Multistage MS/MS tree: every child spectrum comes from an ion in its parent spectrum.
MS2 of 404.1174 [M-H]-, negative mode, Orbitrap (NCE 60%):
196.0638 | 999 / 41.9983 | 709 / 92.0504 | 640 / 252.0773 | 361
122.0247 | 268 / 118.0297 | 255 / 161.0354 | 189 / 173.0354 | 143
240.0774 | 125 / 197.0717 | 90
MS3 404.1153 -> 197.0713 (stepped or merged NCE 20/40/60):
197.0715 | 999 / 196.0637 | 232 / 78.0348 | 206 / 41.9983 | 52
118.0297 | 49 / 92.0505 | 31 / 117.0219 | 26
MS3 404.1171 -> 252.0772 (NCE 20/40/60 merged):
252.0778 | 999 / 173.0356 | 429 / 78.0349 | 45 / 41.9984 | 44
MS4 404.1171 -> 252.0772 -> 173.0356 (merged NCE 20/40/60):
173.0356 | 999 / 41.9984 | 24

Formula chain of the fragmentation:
C23H19ClN3O2- -(C11H10ClNO)-> C12H9N2O-
C23H19ClN3O2- -(C9H9Cl)-> C14H10N3O2- -(C5H5N)-> C9H5N2O2-
Formula	C23H20ClN3O2
Smiles	O=C(NCC1(c2ccc(Cl)cc2)CC1)c1ccc(NC(=O)c2ccncc2)cc1
